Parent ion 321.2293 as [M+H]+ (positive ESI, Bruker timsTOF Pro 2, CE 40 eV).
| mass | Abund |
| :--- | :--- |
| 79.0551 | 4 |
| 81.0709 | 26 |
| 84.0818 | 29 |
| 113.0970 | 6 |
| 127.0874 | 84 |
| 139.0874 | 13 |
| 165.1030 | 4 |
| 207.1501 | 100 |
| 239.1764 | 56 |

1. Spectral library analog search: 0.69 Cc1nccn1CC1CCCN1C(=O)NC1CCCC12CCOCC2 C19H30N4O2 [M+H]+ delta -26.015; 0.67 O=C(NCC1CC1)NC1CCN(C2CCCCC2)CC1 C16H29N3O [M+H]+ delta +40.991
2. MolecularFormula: C17H28N4O2
3. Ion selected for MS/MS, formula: C17H29N4O2+
4. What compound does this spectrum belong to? N-[(1S,2S)-2-methoxycyclohexyl]-2-[(2-methyl-1H-imidazol-1-yl)methyl]pyrrolidine-1-carboxamide
5. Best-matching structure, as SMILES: COC1CCCCC1NC(=O)N1CCCC1Cn1ccnc1C
